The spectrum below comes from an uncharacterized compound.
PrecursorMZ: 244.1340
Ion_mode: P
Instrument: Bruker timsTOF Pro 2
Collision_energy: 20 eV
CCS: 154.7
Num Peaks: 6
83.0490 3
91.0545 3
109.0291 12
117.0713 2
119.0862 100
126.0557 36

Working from [M+H]+: M = 244.1340 - 1.0073 = 243.1267 Da.
At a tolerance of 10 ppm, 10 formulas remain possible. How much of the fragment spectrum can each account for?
C12H18FNO3 -1.4 ppm, 97%
C6H19FN5O2P +2.8 ppm, 67%
C15H17NO2 +3.3 ppm, 97%
C10H18ClN5 +6.8 ppm, 66%
Fragment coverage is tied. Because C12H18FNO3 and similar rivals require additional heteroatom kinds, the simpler C15H17NO2 is chosen (+3.3 ppm; RDBE 8).
Interpreting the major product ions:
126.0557 C6H8NO2+, loss of C9H10
119.0862 C9H11+, loss of C6H7NO2
109.0291 C6H5O2+, loss of C9H13N
Substructures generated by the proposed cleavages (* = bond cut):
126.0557 *NC(=O)c1ccoc1C
119.0862 *C(C)c1ccccc1C
109.0291 *C(=O)c1ccoc1C
So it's Cc1ccccc1C(C)NC(=O)c1ccoc1C, which fits C15H17NO2.
